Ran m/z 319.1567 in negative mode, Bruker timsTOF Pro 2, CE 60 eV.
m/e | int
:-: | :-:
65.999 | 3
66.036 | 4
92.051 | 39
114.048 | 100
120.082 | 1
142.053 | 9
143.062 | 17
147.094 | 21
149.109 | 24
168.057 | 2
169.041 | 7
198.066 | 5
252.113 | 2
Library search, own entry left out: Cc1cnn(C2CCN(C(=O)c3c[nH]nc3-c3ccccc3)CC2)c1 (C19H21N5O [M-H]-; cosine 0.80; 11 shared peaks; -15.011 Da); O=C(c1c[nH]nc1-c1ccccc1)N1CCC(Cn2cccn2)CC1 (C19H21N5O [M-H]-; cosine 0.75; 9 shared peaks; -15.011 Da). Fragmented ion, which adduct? [M-H]-. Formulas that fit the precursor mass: C11H22ClFN8 (-0.1 ppm), C19H20N4O (+0.8 ppm), C16H21FN4O2 (-2.7 ppm), C18H24O5 (+5.0 ppm), C11H24F4N4S (-5.6 ppm); 31 CHNOPSFCl formulas within 10 ppm. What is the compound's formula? C19H20N4O. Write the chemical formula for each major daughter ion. 198.066 C11H8N3O-; 169.041 C10H5N2O-; 149.109 C9H13N2-; 147.094 C9H11N2-; 143.062 C9H7N2-; 142.053 C9H6N2-; 92.051 C6H6N-; 66.036 C4H4N-. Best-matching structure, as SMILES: O=C(c1c[nH]nc1-c1ccccc1)N1CCC(n2cccc2)CC1.
